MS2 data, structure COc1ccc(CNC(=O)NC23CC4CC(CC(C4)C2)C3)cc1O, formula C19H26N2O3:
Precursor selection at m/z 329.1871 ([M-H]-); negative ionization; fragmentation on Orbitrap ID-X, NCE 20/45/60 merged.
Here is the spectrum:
1) 41.9981	23
2) 121.0289	27
3) 137.0476	23
4) 152.0710	10
5) 193.1339	8
6) 314.1631	46
7) 329.1864	100
